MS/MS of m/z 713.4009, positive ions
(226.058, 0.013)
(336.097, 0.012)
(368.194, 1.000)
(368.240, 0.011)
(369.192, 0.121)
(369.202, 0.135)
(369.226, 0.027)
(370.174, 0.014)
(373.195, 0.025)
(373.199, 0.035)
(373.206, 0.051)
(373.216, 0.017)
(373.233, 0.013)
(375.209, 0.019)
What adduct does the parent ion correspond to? [2M+Na]+
Neutral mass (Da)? 345.2052
Elemental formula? C19H27N3O3
Annotated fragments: 368.194 C19H27N3NaO3+
Index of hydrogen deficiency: 8
MS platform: Bruker timsTOF Pro 2
Collision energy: 40 eV
CCS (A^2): 268.5
